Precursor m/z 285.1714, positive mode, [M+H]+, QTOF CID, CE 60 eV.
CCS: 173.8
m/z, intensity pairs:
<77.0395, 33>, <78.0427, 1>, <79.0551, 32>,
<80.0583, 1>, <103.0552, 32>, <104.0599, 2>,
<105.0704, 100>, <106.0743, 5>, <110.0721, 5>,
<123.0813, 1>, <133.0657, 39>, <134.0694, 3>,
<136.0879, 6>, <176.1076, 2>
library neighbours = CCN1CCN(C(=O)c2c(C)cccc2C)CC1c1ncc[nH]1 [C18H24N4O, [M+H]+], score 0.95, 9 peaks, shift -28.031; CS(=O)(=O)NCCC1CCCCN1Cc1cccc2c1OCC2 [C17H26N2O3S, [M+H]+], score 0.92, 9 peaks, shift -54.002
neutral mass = 284.1637
candidate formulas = C16H20N4O (+1.5 ppm), C14H25N2O2P (-4.4 ppm), C15H24O5 (+6.2 ppm), C11H26FN2O3P (-8.4 ppm), C9H25N4O4P (+9.8 ppm); 17 CHNOPSFCl formulas within 10 ppm
formula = C16H20N4O
diagnostic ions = 77.0395 = phenyl
smiles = Cc1ccc(NCCNC(=O)c2ccc(C)c(C)c2)nn1
